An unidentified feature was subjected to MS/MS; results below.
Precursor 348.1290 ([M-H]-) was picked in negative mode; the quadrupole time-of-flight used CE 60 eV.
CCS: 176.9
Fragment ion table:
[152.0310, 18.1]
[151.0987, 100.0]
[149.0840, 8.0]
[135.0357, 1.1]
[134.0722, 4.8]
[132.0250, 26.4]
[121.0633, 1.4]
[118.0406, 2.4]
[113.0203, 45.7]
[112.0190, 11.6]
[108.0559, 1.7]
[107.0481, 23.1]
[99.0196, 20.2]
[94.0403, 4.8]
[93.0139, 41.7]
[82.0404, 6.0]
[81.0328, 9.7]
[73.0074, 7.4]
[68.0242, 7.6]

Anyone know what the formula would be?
C16H17F2N5O2
Candidate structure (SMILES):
O=C(NCC(=O)N1CCCCC1c1nc[nH]n1)c1cc(F)cc(F)c1
Compound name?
3,5-difluoro-N-{2-oxo-2-[2-(1H-1,2,4-triazol-3-yl)piperidin-1-yl]ethyl}benzamide
